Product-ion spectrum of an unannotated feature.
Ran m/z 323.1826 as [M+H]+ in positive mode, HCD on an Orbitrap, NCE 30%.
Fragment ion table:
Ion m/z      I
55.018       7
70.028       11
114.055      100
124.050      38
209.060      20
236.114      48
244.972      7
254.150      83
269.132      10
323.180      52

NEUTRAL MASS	322.1753
FORMULA	C14H22N6O3
SMILES	O=C(CCn1cncn1)N1CCN(C(=O)N2CCOCC2)CC1
